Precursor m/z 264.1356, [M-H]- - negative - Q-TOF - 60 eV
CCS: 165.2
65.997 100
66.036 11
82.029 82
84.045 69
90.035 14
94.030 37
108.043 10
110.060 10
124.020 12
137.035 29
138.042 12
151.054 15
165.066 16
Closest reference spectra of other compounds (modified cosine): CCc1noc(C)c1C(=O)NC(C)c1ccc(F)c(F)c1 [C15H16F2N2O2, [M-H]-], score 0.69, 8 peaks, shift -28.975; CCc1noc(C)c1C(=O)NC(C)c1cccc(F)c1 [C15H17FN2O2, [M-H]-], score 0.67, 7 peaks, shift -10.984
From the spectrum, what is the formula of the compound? C13H19N3O3
Deduce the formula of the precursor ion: C13H18N3O3-
Annotation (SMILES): CCc1noc(C)c1C(=O)NCCNC(=O)C1CC1
